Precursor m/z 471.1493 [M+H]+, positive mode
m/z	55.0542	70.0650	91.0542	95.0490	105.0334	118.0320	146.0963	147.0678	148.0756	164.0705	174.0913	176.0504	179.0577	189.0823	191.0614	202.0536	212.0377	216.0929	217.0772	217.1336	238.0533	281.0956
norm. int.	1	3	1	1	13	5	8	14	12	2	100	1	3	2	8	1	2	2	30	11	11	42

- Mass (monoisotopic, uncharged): 470.1424
- Formulas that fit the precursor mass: C23H23FN4O4S (-0.8 ppm), C22H31Cl2F3OS (-1.0 ppm), C23H26ClF3N2OS (+2.9 ppm), C21H23ClN8OS (+3.4 ppm), C13H24F2N10O3S2 (-4.7 ppm); 180 CHNOPSFCl formulas within 5 ppm
- Empirical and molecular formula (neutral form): C23H23FN4O4S
- Substructures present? amide, sulfonamide, benzene ring, pyrrolidine, aryl fluoride
- Which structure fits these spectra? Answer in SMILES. c1cc(=O)n(CCNC(=O)c2ccc(S(=O)(=O)N3CCCC3)cc2)nc1-c1ccc(F)cc1
- MS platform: Orbitrap ID-X
- Which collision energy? 60% (normalized)
